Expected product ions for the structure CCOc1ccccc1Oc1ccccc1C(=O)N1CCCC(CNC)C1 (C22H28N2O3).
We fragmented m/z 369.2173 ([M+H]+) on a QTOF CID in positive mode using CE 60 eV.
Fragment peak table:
low [below 5%] | 92.0261 [C6H4O+]; 127.0547; 139.0550 [C11H7+]; 171.0452 [C11H7O2+]; 241.0864 [C15H13O3+]
mid [5-30%] | 128.0630; 129.0705; 157.0655 [C11H9O+]; 184.0525 [C12H8O2+]; 212.0477
high [above 30% of base peak] | 185.0605 [C12H9O2+]; 213.0550 [C13H9O3+]
CCS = 182.2
